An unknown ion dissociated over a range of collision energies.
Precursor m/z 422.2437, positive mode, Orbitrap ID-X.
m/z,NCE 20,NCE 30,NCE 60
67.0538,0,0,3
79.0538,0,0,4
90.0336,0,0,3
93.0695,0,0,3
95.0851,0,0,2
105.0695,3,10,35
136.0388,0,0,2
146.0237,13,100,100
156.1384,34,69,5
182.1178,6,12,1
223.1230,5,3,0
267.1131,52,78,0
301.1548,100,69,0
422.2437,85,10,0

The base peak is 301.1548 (C17H21N2O3+) when the collision energy is low and 146.0237 (C8H4NO2+) when it is high.
- Adduct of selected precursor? [M+H]+
- Formula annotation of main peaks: 301.1548 C17H21N2O3+, 267.1131 C16H15N2O2+, 182.1178 C10H16NO2+, 156.1384 C9H18NO+, 146.0237 C8H4NO2+, 105.0695 C8H9+
- Molecular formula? C25H31N3O3
- Connectivity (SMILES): O=C(NCCc1ccccc1)c1ccc(NC(=O)N2CCC(C3CCOCC3)C2)cc1
